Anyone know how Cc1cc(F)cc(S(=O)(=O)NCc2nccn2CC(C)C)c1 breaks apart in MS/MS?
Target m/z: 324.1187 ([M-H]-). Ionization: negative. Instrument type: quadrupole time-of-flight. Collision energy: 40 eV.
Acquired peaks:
above 30% of base peak: 109.0471 [C7H6F-]	173.0077 [C7H6FO2S-]	188.0191 [C7H7FNO2S-]
5-30%: 67.0300 [C3H3N2-]	124.0574	125.0403	324.1184 [C15H19FN3O2S-]
below 5%: 63.9630 [O2S-]	67.0332	89.0398 [C7H5-]	123.0477	123.0932 [C7H11N2-]	124.0635	198.0724
Ion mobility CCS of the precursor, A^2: 175.6
